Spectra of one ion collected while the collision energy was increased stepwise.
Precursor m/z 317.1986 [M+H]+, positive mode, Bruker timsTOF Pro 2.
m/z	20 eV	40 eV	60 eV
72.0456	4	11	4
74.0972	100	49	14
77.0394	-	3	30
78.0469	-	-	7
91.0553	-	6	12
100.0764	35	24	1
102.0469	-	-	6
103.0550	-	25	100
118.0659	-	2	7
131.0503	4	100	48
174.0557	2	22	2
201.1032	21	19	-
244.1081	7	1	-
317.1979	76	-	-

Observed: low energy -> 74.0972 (C4H12N+) base peak; high energy -> 103.0550 (C8H7+) base peak.
Fragments	201.1032 C12H13N2O+, 131.0503 C9H7O+, 103.0550 C8H7+, 100.0764 C5H10NO+, 91.0553 C7H7+, 77.0394 C6H5+, 74.0972 C4H12N+, 72.0456 C3H6NO+
Formula	C17H24N4O2
Smiles	CCc1noc(-c2ccc(CCNC(=O)N(CC)CC)cc2)n1
